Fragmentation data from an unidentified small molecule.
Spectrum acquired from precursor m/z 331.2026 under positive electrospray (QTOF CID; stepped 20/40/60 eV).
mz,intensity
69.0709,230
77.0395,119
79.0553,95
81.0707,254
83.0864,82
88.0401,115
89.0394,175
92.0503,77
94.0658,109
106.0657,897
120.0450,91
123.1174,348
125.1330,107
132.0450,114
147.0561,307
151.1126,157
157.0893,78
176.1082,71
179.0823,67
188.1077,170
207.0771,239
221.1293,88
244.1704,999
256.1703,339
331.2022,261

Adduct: [M+H]+
Neutral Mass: 330.1943
Precursor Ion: C19H27N2O3+
Fragments: 256.1703 C17H22NO+, 244.1704 C16H22NO+, 147.0561 C8H7N2O+, 123.1174 C9H15+, 106.0657 C7H8N+
Diagnostic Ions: 77.0395 = phenyl; 69.0709 = prenyl cation
Formula: C19H26N2O3
Rdbe: 8
Groups: amide; methoxy; carbamate; benzene ring
Smiles: COC(=O)NCc1ccc(NC(=O)C2C(C=C(C)C)C2(C)C)cc1
